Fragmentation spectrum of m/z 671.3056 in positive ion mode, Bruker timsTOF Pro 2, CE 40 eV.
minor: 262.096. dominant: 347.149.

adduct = [2M+Na]+
formula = C18H20N4O2
precursor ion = C36H40N8NaO4+
rdbe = 11
smiles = n1(-c2ccccc2)nc(C(=O)N2CC(CC(N)=O)C2)c2c1CCC2
